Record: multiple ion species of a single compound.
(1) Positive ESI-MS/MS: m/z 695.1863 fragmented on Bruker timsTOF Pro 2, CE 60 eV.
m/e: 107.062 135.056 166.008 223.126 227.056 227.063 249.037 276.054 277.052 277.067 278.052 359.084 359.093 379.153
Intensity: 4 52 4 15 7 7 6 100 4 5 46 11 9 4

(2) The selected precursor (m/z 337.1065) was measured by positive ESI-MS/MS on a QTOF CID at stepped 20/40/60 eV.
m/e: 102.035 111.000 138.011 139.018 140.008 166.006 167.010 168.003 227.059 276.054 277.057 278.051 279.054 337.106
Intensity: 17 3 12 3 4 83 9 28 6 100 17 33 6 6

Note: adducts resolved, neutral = 336.0985 from 695.1863 as [2M+Na]+, 336.0992 from 337.1065 as [M+H]+.
- Anyone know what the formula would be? C15H17ClN4O3
- Fragment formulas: from the [2M+Na]+ precursor, 276.054 C13H11ClN3O2+; 227.056 C11H7N4O2+; 135.056 C7H7N2O+
- What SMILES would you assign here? O=C(NCCO)c1ccc(NCc2noc(C3CC3)n2)cc1Cl
